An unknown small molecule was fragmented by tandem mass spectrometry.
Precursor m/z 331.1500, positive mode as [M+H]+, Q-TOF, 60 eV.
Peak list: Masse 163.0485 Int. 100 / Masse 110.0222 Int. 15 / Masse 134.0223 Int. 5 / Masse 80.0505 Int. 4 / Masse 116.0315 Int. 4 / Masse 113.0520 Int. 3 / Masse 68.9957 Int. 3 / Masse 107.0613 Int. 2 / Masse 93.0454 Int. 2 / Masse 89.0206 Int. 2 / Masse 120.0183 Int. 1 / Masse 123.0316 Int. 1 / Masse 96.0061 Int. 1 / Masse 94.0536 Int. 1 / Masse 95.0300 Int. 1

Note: [M+H]+ assumed; M = 331.1500 - 1.0073 = 330.1427 Da.
My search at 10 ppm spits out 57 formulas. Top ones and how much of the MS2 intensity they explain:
C10H18F4N6O2 0.0 ppm, 100%
C11H22F3N4O2P -1.6 ppm, 100%
C13H17F3N6O +3.4 ppm, 100%
C15H18N6O3 -4.0 ppm, 97%
C10H21F3N6OS -6.8 ppm, 98%
Peak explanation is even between C13H17F3N6O and C10H18F4N6O2. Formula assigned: C13H17F3N6O (+3.4 ppm, RDBE 7).
Annotated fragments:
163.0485 C6H6F3N2+, loss of C7H12N4O
134.0223 C5H3F3N+, loss of C8H15N5O
The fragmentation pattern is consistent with c1(C2CN(Cc3cc(C(F)(F)F)nn3C)CC2OC)c[nH]nn1, formula C13H17F3N6O.
